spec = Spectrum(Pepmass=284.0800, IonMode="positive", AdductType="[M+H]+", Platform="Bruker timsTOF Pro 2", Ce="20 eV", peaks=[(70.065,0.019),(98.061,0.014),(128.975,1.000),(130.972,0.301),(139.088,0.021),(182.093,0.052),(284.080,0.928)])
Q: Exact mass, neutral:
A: 283.0724
Q: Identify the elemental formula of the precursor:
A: C12H15ClN3O3+
Q: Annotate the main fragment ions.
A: 182.093 C8H12N3O2+; 128.975 C5H2ClO2+
Q: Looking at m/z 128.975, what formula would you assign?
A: C5H2ClO2+
Q: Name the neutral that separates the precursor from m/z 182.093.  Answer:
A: C4H3ClO
Q: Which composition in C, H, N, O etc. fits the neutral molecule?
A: C12H14ClN3O3
Q: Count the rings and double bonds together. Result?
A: 7
Q: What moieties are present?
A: amide, urea, piperidine, furan, aryl chloride
Q: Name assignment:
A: (3aR,7aS)-5-(2-chlorofuran-3-carbonyl)-1-methyl-octahydro-1H-imidazo[4,5-c]pyridin-2-one
Q: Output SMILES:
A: CN1C(=O)NC2CN(C(=O)c3ccoc3Cl)CCC21
